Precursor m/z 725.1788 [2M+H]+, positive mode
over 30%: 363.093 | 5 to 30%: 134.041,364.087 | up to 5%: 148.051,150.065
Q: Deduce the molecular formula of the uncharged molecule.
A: C16H15FN4O3S
Q: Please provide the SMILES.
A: CS(=O)(=O)N1CCc2c(ncn(Cc3ccc(F)cc3C#N)c2=O)C1
Q: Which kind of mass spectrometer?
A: Bruker timsTOF Pro 2
Q: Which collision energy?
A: stepped 20/40/60 eV
Q: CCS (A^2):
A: 245.4
